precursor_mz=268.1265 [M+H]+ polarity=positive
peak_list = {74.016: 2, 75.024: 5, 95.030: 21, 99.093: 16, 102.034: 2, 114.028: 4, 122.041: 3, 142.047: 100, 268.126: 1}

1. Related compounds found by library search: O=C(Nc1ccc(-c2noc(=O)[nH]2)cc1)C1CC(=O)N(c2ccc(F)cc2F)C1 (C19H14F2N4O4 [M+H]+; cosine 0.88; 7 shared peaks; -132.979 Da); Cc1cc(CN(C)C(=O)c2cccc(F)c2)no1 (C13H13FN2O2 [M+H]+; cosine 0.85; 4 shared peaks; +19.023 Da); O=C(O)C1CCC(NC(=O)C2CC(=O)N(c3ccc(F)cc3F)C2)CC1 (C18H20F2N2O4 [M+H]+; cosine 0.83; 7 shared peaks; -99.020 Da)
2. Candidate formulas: C11H20F2NO2P (-2.8 ppm), C13H15F2N3O (+3.4 ppm), C10H22ClN3OS (+7.5 ppm); 14 CHNOPSFCl formulas within 10 ppm
3. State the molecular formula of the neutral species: C13H15F2N3O
4. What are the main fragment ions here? 142.047 C7H6F2N+, 114.028 C6H4F2+, 99.093 C5H11N2+
5. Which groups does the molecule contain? amide; aniline nitrogen; nitrile; benzene ring; aryl fluoride
6. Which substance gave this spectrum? N-(2-cyanoethyl)-2-[(2,5-difluorophenyl)amino]-N-ethylacetamide
7. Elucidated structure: C(#N)CCN(CC)C(=O)CNc1cc(F)ccc1F
8. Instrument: Bruker timsTOF Pro 2
9. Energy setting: 20/40/60 eV combined
10. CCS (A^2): 157.3
